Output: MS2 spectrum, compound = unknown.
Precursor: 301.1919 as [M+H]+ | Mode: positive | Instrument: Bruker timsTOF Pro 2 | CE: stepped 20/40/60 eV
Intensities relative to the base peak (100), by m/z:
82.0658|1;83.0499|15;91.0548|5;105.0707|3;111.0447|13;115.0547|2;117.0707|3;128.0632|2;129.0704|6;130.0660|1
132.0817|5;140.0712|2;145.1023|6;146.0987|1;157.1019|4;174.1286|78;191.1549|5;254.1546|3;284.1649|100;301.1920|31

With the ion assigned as [M+H]+, the free molecule has mass 301.1919 - 1.0073 = 300.1846.
Within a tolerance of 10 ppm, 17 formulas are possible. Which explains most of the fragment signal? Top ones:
C9H26FN6O2P +2.4 ppm, 80%
C18H24N2O2 +2.8 ppm, 99%
C8H22F2N8O2 +4.1 ppm, 84%
C11H21FN8O +8.0 ppm, 91%
The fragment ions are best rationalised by C18H24N2O2 (delta +2.8 ppm, RDBE 8).
Peak-by-peak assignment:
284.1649 C18H22NO2+, loss of ammonia (H3N)
174.1286 C12H16N+, loss of C6H9NO2
145.1023 C11H13+, loss of C7H12N2O2
132.0817 C9H10N+, loss of C9H15NO2
129.0704 C10H9+, loss of C8H16N2O2
111.0447 C6H7O2+, loss of C12H18N2
83.0499 C5H7O+, loss of C13H18N2O
Likely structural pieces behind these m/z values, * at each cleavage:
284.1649 *CC1(c2ccccc2)CCN(C(=O)C2C3COCC32)CC1
111.0447 *C(=O)C1C2COCC21
83.0499 *C1C2COCC12
ID: NCC1(c2ccccc2)CCN(C(=O)C2C3COCC32)CC1  FORMULA: C18H24N2O2
